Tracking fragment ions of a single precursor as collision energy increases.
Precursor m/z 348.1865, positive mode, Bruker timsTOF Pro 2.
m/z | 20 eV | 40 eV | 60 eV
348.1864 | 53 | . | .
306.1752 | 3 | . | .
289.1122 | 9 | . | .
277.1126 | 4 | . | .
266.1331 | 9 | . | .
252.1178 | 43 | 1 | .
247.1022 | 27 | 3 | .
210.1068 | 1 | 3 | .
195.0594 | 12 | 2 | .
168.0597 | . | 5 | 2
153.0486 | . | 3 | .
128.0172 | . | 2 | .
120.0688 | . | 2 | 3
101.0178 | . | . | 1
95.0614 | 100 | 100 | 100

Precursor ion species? [M+H]+
Main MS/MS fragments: 252.1178 C12H18N3OS+; 247.1022 C12H15N4S+; 195.0594 C9H11N2OS+; 95.0614 C5H7N2+
Molecular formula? C17H25N5OS
Proposed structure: CC(=O)N(c1nc(CN(Cc2cnn(C)c2)C(C)C)cs1)C1CC1
So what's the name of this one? N-cyclopropyl-N-[4-({[(1-methyl-1H-pyrazol-4-yl)methyl](propan-2-yl)amino}methyl)-1,3-thiazol-2-yl]acetamide
